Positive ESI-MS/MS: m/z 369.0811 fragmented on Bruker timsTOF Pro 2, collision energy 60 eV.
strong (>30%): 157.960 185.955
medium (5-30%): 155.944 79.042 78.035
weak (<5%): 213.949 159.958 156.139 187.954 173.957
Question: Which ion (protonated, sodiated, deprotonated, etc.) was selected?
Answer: [M+H]+
Question: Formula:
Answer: C16H21BrN2O3
Question: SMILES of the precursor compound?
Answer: Brc1ccc(=O)n(CC(=O)N2CCC3(CC(OCC)C3)C2)c1
